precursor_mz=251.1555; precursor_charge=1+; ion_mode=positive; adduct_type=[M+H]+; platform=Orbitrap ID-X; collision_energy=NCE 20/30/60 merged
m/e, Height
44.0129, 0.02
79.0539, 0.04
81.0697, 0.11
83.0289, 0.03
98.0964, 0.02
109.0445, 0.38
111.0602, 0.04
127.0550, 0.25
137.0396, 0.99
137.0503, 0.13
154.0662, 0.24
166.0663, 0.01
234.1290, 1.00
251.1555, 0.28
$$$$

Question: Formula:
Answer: C14H19FN2O
Question: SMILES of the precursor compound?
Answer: Cc1cc(F)cc(C(=O)NC2CCCC2CN)c1
